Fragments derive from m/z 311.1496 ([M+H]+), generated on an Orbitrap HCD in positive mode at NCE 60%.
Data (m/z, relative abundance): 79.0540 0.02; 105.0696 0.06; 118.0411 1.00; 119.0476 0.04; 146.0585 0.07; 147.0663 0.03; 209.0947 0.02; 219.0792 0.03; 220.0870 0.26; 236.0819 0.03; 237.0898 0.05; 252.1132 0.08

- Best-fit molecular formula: C17H18N4O2
- Can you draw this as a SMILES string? COc1ccccc1C(CNc1ncnc2cnccc12)OC
